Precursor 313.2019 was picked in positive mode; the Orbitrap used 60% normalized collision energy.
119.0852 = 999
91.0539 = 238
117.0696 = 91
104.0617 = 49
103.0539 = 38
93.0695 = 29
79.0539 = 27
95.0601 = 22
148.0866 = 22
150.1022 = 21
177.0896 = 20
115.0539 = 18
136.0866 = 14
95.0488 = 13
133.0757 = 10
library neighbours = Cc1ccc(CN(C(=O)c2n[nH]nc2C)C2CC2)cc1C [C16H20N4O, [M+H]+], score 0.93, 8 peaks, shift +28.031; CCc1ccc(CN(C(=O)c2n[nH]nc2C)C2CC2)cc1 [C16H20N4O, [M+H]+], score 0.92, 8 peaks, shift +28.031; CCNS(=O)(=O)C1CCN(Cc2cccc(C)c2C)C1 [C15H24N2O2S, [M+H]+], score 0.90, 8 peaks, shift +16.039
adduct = [M+H]+
neutral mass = 312.1950
formula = C18H24N4O
precursor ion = C18H25N4O+
diagnostic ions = 91.0539 = benzyl/tropylium
smiles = CCc1cccc(CNC2CCC(=O)NC2c2cnn(C)c2)c1
name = rac-(5R,6S)-5-{[(3-ethylphenyl)methyl]amino}-6-(1-methyl-1H-pyrazol-4-yl)piperidin-2-one
